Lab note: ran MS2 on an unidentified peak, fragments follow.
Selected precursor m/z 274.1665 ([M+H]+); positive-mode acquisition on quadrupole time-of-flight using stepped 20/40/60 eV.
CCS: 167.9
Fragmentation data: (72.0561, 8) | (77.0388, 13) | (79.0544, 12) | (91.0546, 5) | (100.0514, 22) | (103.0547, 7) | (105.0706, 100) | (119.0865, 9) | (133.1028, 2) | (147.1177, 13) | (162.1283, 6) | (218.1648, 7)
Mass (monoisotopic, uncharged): 273.1590. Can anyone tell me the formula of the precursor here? C14H20N5O+. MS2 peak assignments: 147.1177 C11H15+; 79.0544 C6H7+; 77.0388 C6H5+. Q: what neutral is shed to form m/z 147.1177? C3H5N5O. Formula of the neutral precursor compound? C14H19N5O. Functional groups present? amide, benzene ring. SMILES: C(C(=O)NCC(C)(C)c1cccc(C)c1)n1cnnn1.
